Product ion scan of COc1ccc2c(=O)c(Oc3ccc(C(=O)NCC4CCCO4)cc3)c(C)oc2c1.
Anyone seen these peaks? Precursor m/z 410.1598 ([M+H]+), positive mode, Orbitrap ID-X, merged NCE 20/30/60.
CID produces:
           Peak m/z  Relative intensity
           133.0648                   5
           159.0439                   3
           189.0546                   7
           210.0675                   4
           225.0909                   3
           238.0623                   8
           253.0857                   5
           264.0776                   5
           266.0571                   9
           280.0730                   2
           281.0807                   5
           294.0523                   2
           309.0754                 100
           410.1594                   5
